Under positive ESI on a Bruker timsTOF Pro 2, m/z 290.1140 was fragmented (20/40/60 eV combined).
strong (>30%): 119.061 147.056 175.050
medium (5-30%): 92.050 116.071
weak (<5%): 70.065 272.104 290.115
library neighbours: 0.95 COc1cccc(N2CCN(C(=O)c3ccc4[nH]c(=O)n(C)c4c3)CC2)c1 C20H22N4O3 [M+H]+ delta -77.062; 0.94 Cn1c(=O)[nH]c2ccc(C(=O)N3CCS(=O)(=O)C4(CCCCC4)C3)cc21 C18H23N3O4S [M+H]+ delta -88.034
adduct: [M+H]+
candidate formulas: C14H15N3O4 (+1.6 ppm), C13H20ClNO4 (-4.7 ppm), C15H16FN3S (+6.3 ppm); 32 CHNOPSFCl formulas within 10 ppm
formula: C14H15N3O4
fragments: 175.050 C9H7N2O2+, 147.056 C8H7N2O+, 119.061 C7H7N2+, 116.071 C5H10NO2+, 92.050 C6H6N+
groups: carboxylic acid; amide; benzene ring; imidazole
smiles: O=C(O)CN(C(=O)Cn1c(=O)[nH]c2ccccc21)C1CC1
name: 2-[N-cyclopropyl-2-(2-oxo-2,3-dihydro-1H-1,3-benzodiazol-1-yl)acetamido]acetic acid
